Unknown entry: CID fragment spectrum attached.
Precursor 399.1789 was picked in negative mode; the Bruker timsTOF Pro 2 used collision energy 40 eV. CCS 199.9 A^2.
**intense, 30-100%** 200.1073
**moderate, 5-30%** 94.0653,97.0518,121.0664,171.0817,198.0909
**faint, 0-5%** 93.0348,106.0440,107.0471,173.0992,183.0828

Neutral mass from [M+HCOO]-: 399.1789 - 44.9982 = 354.1807 Da.
Elemental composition C18H22N6O2 (+0.8 ppm, RDBE 11), picked from 50 formulas within 10 ppm.
Assign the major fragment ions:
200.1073 C13H14NO-, loss of C6H9N5O3
198.0909 C13H12NO-, loss of C6H11N5O3
171.0817 C12H11O-, loss of C7H12N6O3
121.0664 C8H9O-, loss of C11H14N6O3
97.0518 C3H5N4-, loss of C16H18N2O4
94.0653 C6H8N-, loss of C13H15N5O4
Bond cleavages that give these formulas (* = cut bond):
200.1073 *N1CCC2(C=Cc3ccccc3O2)CC1
198.0909 *N1CCC2(C=Cc3ccccc3O2)CC1
121.0664 *C=Cc1ccccc1O*
97.0518 *Cc1nnnn1C
This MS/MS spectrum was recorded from Cn1nnnc1CCNC(=O)N1CCC2(C=Cc3ccccc3O2)CC1, which has the formula C18H22N6O2.
